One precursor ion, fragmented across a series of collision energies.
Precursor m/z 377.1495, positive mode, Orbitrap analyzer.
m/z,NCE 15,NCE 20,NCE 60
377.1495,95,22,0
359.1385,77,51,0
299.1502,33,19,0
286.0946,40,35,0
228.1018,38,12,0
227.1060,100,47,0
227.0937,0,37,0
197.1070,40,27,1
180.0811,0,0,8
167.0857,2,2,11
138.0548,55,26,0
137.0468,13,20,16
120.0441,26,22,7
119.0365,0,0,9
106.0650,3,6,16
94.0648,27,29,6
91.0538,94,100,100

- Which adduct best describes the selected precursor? [M+H]+
- Write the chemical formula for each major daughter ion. 359.1385 C22H19N2O3+, 286.0946 C15H14N2O4+, 228.1018 C14H14NO2+, 227.0937 C14H13NO2+, 197.1070 C13H13N2+, 167.0857 C13H11+, 138.0548 C7H8NO2+, 137.0468 C7H7NO2+
- Formula: C22H20N2O4
- Suggested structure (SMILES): COc1cccc(C=NNc2ccccc2C(=O)O)c1OCc1ccccc1
